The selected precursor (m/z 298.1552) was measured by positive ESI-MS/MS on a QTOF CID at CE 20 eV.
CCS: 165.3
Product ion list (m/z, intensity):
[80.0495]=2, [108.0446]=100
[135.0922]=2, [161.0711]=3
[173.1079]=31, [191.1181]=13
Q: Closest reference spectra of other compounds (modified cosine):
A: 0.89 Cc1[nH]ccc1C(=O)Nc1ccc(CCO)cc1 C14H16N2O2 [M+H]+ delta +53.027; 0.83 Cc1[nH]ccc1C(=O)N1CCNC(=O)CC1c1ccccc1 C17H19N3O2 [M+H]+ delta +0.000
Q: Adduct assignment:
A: [M+H]+
Q: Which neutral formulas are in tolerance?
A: C17H19N3O2 (+0.7 ppm), C14H20FN3O3 (-3.2 ppm), C12H25FNO4P (-8.7 ppm), C15H18F3N3 (+8.9 ppm); 23 CHNOPSFCl formulas within 10 ppm
Q: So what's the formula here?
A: C17H19N3O2
Q: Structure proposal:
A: Cc1cc[nH]c1C(=O)N1CC(C)C(=O)N(C)c2ccccc21
